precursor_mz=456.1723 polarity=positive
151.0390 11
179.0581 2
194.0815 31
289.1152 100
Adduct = [M]+
Formula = C28H27NO3P+
Fragments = 289.1152 C20H18P+; 194.0815 C10H12NO3+; 151.0390 C8H7O3+
Smiles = COc1cc(C(=O)NCC[P+](c2ccccc2)(c2ccccc2)c2ccccc2)ccc1O
Instrument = Orbitrap ID-X
Collision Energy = NCE 45
